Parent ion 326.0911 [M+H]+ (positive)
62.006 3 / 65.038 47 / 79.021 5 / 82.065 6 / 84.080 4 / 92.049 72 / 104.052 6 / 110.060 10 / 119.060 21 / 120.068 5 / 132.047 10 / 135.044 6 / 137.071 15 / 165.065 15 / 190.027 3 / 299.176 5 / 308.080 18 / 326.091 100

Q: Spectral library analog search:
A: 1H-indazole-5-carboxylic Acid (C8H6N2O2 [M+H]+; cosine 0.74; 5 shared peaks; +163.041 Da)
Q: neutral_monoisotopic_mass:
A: 325.0838
Q: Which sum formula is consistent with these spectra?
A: C15H11F4N3O
Q: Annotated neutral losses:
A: H2O (water) to 308.080
Q: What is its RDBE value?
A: 10
Q: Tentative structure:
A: O=C(Nc1ccc(F)c(C(F)(F)F)c1)c1cc(C2CC2)ncn1
Q: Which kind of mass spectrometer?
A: Orbitrap ID-X
Q: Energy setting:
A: NCE 20/45/60 merged
